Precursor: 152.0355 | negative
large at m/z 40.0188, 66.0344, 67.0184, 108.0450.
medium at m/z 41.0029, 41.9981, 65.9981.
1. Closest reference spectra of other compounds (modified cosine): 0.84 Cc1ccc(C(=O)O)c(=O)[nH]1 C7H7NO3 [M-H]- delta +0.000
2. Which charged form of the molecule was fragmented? [M-H]-
3. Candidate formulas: C7H7NO3 (+1.2 ppm), C5H9F2NS (+2.6 ppm)
4. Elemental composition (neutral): C7H7NO3
5. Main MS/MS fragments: 108.0450 C6H6NO-
6. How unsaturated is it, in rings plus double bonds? 5
7. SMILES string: Nc1ccc(C(=O)O)c(O)c1
8. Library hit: 4-Aminosalicylic acid
9. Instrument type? Orbitrap ID-X
10. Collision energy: NCE 60
